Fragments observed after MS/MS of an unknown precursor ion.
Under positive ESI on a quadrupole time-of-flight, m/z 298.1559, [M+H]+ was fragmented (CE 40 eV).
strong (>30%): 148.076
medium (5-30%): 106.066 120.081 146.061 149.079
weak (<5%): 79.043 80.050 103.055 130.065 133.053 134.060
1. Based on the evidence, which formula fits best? C17H19N3O2
2. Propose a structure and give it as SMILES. Cc1cnc(C(=O)NC2CCOC2c2ccncc2)c(C)c1
